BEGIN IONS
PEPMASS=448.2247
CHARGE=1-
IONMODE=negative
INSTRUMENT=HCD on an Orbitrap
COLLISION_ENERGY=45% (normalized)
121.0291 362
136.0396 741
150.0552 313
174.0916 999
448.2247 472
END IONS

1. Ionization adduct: [M-H]-
2. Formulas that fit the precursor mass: C26H31N3O4 (+1.2 ppm), C23H38ClF2NOS (-2.4 ppm), C27H32FN3S (+4.2 ppm); 59 CHNOPSFCl formulas within 5 ppm
3. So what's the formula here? C26H31N3O4
4. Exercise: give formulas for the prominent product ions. 174.0916 C11H12NO-, 136.0396 C7H6NO2-, 121.0291 C7H5O2-
5. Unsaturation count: 13
6. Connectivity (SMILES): N1(C(=O)C2Cc3ccc(NC(=O)CC)cc3CN2C(=O)c2ccccc2OC)CCCCC1
7. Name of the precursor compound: N-[2-(2-METHOXYBENZOYL)-3-(PIPERIDINE-1-CARBONYL)-1,2,3,4-TETRAHYDROISOQUINOLIN-7-YL]PROPANAMIDE
